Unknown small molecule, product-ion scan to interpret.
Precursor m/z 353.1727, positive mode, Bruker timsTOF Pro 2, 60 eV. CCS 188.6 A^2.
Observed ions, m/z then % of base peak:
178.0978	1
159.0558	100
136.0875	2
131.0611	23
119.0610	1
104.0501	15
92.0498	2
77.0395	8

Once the [M+H]+ adduct is accounted for, M = 353.1727 - 1.0073 = 352.1654 Da.
formula_candidates=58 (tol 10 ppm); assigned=C18H20N6O2; error=+1.8 ppm; rdbe=12
Fragments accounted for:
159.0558 C9H7N2O+, loss of C9H14N4O
131.0611 C8H7N2+, loss of C10H14N4O2
104.0501 C7H6N+, loss of C11H15N5O2
Confirmed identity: 5-methyl-N-[(2R,3R)-2-(1-methyl-1H-pyrazol-5-yl)-6-oxopiperidin-3-yl]pyrazolo[1,5-a]pyridine-3-carboxamide, C18H20N6O2, Cc1ccn2ncc(C(=O)NC3CCC(=O)NC3c3ccnn3C)c2c1
